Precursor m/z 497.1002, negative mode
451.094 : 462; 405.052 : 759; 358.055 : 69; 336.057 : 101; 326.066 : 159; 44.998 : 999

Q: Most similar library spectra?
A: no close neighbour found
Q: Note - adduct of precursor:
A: [M+HCOO]-
Q: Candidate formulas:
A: C21H19F3N2O4S (+0.5 ppm), C29H15F3O2 (-0.9 ppm), C23H20ClF3O4 (+3.9 ppm), C14H25FO13S (+4.4 ppm); 184 CHNOPSFCl formulas within 5 ppm
Q: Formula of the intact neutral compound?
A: C21H19F3N2O4S
Q: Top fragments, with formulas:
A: 451.094 C21H18F3N2O4S-; 44.998 CHO2-
Q: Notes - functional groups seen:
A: ester, sulfone, benzene ring, pyrazole, trifluoromethyl
Q: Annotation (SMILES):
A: CCOC(=O)Cn1nc(C(F)(F)F)cc1-c1ccc(-c2cccc(S(C)(=O)=O)c2)cc1
Q: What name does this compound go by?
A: Rovazolac
Q: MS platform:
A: Orbitrap ID-X
Q: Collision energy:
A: stepped or merged NCE 15/20/60
